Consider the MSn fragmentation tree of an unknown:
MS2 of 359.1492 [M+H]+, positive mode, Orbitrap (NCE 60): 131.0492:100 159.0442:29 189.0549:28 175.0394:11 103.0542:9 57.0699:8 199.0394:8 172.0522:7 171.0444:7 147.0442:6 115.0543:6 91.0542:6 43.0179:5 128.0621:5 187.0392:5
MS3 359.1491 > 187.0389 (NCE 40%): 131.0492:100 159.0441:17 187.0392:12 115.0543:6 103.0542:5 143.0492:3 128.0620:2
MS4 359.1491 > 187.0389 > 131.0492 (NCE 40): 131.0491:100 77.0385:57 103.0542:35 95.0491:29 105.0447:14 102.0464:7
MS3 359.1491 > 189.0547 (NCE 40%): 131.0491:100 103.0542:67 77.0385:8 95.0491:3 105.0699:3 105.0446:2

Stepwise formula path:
C20H23O6+ -(C9H16O3)-> C11H7O3+ -(C2O2)-> C9H7O+
C20H23O6+ -(C9H14O3)-> C11H9O3+
{"formula": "C20H22O6", "class": "Phenylpropanoids and polyketides / Coumarins and derivatives", "smiles": "O(C)c1ccc2ccc(=O)oc2c1C1OCC(=C)C1OC(=O)CC(C)C"}
